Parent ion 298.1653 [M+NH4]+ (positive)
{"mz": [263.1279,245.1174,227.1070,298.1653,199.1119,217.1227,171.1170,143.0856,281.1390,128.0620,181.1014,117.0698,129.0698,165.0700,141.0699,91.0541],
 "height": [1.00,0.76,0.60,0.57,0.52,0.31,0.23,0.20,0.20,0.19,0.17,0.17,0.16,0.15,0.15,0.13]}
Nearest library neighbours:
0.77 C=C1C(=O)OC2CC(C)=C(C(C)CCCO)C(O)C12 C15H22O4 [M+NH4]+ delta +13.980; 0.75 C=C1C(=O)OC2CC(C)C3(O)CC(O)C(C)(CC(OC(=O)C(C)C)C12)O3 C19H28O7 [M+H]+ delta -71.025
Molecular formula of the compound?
C15H20O5
Neutral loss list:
H3N (ammonia from the adduct) to 281.1390
Classification:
Prenol lipids / Terpene lactones
Pathway, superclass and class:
Terpenoids; Sesquiterpenoids; Eudesmane sesquiterpenoids
Please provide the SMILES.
C=C1C(=O)OC2C1C(O)CC1(C)C(O)CCC(C=O)C21
Instrument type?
Orbitrap ID-X, MSn scans merged into one pseudo-MS2
Which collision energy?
stepped or merged NCE 15/20/40/60
